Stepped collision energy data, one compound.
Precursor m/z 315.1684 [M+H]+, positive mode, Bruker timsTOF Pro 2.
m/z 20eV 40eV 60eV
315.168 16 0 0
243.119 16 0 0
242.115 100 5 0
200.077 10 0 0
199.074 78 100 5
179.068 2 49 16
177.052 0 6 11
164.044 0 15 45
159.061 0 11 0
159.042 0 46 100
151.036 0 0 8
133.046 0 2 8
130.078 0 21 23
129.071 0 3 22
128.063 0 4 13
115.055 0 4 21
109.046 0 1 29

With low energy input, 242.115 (C13H15F3N+) is the prominent product ion; with high energy input, 159.042 (C8H6F3+) is.
- What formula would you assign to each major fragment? 242.115 C13H15F3N+; 199.074 C11H10F3+; 177.052 C11H7F2+; 159.061 C11H8F+; 159.042 C8H6F3+; 130.078 C10H10+
- Write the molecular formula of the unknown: C16H21F3N2O
- In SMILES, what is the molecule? CC(NC(c1cccc(C(F)(F)F)c1)C1CC1)C(=O)N(C)C
